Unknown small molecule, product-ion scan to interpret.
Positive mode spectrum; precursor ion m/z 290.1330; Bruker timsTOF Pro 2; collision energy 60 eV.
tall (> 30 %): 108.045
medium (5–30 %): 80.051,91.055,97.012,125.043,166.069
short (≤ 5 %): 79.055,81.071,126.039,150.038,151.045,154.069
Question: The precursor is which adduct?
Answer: [M+H]+
Question: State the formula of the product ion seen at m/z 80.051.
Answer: C5H6N+
Question: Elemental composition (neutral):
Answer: C15H19N3OS
Question: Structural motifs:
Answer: amide, thiazole
Question: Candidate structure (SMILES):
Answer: Cc1nc2c(s1)CCCC2CNC(=O)c1cc[nH]c1C
